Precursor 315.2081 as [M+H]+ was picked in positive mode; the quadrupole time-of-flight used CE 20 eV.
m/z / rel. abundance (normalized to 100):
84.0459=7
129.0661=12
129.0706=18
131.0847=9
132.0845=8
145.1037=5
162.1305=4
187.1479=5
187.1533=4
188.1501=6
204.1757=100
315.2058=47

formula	C19H26N2O2
smiles	CC(C)Cc1ccc(C(NC(=O)C2CCC(=O)N2)C2CC2)cc1
